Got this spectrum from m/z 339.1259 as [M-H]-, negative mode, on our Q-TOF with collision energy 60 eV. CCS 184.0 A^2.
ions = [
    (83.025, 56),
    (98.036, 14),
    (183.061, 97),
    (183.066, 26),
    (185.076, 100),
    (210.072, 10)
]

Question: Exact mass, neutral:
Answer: 340.1336
Question: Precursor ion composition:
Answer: C18H16FN4O2-
Question: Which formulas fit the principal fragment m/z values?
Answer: 185.076 C13H10F-, 183.061 C13H8F-, 83.025 C3H3N2O-
Question: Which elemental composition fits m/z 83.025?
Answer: C3H3N2O-
Question: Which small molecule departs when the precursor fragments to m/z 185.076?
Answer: C5H6N4O2
Question: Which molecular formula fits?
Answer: C18H17FN4O2
Question: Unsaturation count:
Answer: 12
Question: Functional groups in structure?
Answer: urea, benzene ring, aryl fluoride
Question: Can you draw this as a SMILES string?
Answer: Cc1nc(CNC(=O)NC(c2ccccc2)c2cccc(F)c2)no1
